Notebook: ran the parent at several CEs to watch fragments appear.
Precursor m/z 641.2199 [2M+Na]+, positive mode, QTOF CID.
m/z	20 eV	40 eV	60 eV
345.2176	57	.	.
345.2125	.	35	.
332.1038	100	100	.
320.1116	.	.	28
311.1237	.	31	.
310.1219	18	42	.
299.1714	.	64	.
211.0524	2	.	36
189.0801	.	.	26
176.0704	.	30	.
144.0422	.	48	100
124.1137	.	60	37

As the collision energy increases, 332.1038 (C14H19N3NaO3S+) gives way to 144.0422 (C7H7NNaO+) as the dominant ion.
Label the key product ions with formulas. 332.1038 C14H19N3NaO3S+, 144.0422 C7H7NNaO+
What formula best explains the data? C14H19N3O3S
What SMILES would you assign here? CCn1nc(C)c(S(=O)(=O)Nc2c(C)cccc2O)c1C
